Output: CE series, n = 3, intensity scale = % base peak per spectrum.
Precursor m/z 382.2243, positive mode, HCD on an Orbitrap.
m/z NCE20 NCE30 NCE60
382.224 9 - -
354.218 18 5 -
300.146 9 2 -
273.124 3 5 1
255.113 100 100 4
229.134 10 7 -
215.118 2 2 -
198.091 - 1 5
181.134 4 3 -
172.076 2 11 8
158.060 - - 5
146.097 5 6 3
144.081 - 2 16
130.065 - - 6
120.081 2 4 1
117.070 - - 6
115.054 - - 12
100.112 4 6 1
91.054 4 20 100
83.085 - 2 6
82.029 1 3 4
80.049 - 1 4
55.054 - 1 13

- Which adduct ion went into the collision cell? [M+H]+
- Which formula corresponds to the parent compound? C21H27N5O2
- Tentative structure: O=C(NC1CCCCC1)c1cn(CC2CC(=O)N(Cc3ccccc3)C2)nn1
